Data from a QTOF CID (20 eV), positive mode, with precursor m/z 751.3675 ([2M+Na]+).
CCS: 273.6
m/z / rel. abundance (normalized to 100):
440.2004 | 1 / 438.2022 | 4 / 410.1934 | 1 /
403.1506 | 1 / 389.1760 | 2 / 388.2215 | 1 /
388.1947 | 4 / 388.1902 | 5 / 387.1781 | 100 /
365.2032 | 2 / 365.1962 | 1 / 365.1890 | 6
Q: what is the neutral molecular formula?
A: C21H24N4O2
Q: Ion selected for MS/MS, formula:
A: C42H48N8NaO4+
